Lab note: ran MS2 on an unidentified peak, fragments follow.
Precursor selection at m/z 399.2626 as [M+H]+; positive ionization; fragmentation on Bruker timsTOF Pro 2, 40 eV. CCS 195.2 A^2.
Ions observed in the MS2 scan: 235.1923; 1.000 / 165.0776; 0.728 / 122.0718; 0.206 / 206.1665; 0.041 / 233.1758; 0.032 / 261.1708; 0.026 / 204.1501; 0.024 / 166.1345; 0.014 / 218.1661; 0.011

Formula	C20H30N8O
Smiles	O=C(NCc1nnc2n1CCC2)N1CCCC(c2n[nH]c(C3CCCCC3)n2)C1
